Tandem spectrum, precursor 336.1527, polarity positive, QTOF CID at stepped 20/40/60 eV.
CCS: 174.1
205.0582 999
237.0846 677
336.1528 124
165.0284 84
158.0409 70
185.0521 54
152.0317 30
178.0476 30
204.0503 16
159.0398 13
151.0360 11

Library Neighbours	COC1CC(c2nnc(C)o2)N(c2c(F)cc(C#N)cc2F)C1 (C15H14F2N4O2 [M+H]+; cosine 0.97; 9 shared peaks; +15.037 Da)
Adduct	[M+H]+
Neutral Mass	335.1445
Formula	C17H19F2N3O2
Smiles	C1C(OC)CC(C(=O)N2CCCC2)N1c1c(F)cc(C#N)cc1F
Name	3,5-difluoro-4-[(2S,4S)-4-methoxy-2-(pyrrolidine-1-carbonyl)pyrrolidin-1-yl]benzonitrile
